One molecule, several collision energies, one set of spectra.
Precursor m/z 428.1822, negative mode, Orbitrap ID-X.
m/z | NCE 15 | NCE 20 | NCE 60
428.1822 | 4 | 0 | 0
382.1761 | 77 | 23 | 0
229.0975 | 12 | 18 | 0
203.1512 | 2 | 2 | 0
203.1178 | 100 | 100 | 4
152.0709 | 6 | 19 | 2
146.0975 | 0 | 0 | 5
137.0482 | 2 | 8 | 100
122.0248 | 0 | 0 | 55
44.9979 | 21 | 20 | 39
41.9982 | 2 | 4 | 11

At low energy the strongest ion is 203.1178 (C12H15N2O-), but at high energy 137.0482 (C7H7NO2-) outgrows it.
Which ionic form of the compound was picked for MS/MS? [M+HCOO]-. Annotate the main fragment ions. 382.1761 C21H24N3O4-, 229.0975 C13H13N2O2-, 203.1178 C12H15N2O-, 152.0709 C8H10NO2-, 137.0482 C7H7NO2-, 122.0248 C6H4NO2-, 41.9982 CNO-. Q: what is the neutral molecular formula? C21H25N3O4. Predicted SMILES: COc1ccc(NC(=O)NCC2CC(=O)N(c3ccc(C)cc3)C2)cc1OC.
